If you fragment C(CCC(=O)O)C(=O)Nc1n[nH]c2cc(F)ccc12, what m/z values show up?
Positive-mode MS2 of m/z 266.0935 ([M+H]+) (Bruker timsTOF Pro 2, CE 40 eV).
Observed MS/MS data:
major: [152.063]
moderate: [87.045 110.041 125.052 150.047 164.063 178.042 188.063 220.089]
minor: [83.031 98.040 108.025 178.078 202.078 206.073]
